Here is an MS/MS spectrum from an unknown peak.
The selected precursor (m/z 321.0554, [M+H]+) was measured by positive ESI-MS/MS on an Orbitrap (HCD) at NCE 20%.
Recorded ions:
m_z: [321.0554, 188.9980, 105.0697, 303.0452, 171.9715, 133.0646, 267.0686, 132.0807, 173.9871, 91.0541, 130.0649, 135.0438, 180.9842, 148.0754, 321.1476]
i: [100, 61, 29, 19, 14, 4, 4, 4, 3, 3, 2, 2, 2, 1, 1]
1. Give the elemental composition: C16H14Cl2N2O
2. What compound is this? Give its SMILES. O=C(CCc1ccccc1)NN=Cc1cccc(Cl)c1Cl
